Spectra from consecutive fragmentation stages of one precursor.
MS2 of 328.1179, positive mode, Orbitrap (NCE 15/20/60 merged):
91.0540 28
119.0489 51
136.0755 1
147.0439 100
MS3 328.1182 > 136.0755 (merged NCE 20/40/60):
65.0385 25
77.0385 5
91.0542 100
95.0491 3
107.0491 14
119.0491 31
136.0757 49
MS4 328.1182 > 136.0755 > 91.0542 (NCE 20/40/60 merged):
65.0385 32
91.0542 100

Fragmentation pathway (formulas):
C18H18NO5+ -(C10H8O4)-> C8H10NO+ -(CH3NO)-> C7H7+
What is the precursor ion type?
[M+H]+
Elemental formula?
C18H17NO5
So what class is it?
Carboxylic acids and derivatives / Amino acids, peptides, and analogues
Molecular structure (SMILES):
O=C(C=Cc1ccc(O)cc1)NC(Cc1ccc(O)cc1)C(=O)O
What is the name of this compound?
(2S)-3-(4-hydroxyphenyl)-2-[3-(4-hydroxyphenyl)prop-2-enamido]propanoic acid
Reported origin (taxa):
Theobroma cacao, Allium atroviolaceum
